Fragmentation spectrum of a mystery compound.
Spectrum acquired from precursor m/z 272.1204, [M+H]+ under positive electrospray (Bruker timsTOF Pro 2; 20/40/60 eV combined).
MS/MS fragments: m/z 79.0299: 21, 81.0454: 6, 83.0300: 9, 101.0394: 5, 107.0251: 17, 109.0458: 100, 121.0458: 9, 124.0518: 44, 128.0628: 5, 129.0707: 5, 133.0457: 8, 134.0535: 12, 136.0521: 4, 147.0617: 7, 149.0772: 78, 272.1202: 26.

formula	C15H14FN3O
smiles	O=C(NCC1(c2ccc(F)cc2)CC1)c1cnccn1
